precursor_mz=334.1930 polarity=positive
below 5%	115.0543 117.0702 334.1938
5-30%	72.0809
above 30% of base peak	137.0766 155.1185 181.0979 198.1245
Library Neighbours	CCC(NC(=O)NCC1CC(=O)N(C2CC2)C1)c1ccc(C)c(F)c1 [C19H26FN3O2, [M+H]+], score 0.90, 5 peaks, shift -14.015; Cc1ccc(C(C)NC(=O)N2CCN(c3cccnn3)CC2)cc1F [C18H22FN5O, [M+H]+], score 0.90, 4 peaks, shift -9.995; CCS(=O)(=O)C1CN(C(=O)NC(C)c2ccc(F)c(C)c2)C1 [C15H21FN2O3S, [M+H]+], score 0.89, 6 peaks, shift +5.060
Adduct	[M+H]+
Candidate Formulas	C19H28NO2P (-0.1 ppm), C18H24FN3O2 (+1.4 ppm), C16H23F4N3 (+8.7 ppm), C13H22F3N7 (-9.5 ppm); 25 CHNOPSFCl formulas within 10 ppm
Formula	C18H24FN3O2
Smiles	Cc1ccc(C(C)NC(=O)NCC2CC(=O)N(C3CC3)C2)cc1F
Instrument	Bruker timsTOF Pro 2
Collision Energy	20 eV
Ccs	172.2
